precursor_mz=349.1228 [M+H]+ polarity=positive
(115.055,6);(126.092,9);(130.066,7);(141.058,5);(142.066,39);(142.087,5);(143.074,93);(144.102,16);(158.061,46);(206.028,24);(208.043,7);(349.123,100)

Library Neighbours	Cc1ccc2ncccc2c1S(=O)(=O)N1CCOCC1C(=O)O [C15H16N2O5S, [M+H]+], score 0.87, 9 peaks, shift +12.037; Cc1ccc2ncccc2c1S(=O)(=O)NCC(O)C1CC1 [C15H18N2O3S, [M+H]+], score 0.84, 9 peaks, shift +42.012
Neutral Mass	348.1144
Candidate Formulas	C10H20N8O2S2 (+1.3 ppm), C17H20N2O4S (+3.3 ppm), C14H24N2O4S2 (-6.4 ppm), C10H17FN8O3S (+7.7 ppm), C14H16N6O5 (-7.7 ppm); 93 CHNOPSFCl formulas within 10 ppm
Formula	C17H20N2O4S
Smiles	CCC1C(C(=O)O)CCN1S(=O)(=O)c1c(C)ccc2ncccc12
Instrument	Bruker timsTOF Pro 2
Collision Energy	20/40/60 eV combined
Ccs	177.0
